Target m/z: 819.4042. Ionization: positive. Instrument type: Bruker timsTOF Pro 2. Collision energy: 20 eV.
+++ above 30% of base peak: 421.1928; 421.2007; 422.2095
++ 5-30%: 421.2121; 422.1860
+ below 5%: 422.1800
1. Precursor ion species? [2M+Na]+
2. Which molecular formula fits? C20H26N6O3
